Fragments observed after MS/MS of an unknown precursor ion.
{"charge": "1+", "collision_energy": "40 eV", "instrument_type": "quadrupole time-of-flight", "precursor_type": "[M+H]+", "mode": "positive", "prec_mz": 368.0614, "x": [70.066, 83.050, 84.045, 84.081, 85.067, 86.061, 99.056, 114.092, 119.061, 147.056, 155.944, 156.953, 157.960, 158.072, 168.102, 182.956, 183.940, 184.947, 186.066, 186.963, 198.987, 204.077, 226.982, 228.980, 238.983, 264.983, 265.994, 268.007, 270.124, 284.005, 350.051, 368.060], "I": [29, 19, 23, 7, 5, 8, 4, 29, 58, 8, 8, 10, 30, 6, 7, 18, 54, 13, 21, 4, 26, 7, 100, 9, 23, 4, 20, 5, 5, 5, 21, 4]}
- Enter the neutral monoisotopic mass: 367.0532
- Deduce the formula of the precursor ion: C15H19BrN3O3+
- Assign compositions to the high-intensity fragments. 226.982 C8H8BrN2O+, 183.940 C6H3BrNO+, 157.960 C5H5BrN+, 119.061 C7H7N2+, 70.066 C4H8N+
- m/z 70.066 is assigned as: C4H8N+
- What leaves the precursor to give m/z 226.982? C7H11NO2
- What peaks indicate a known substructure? 70.066 = pyrrolinium (proline/pyrrolidine immonium)
- State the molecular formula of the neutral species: C15H18BrN3O3
- Total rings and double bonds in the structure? 8
- What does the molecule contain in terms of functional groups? amide, lactam, pyridine, aryl bromide
- Which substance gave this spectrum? 3-bromo-N-[1-(oxan-4-yl)-2-oxopyrrolidin-3-yl]pyridine-4-carboxamide
- Structure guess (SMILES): N1(C2CCOCC2)CCC(NC(=O)c2ccncc2Br)C1=O
